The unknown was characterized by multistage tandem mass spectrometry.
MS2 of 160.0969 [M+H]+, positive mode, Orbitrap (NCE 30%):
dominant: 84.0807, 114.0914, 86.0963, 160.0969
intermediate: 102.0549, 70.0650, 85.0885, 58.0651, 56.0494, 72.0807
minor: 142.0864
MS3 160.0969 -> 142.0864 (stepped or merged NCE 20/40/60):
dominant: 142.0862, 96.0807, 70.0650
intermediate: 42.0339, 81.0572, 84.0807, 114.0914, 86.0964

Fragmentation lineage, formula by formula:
C7H14NO3+ -(H2O)-> C7H12NO2+
{"formula": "C7H13NO3", "smiles": "CC1CN(C)CC(C(=O)O)O1", "name": "(2R,6R)-4,6-Dimethylmorpholine-2-carboxylic acid"}
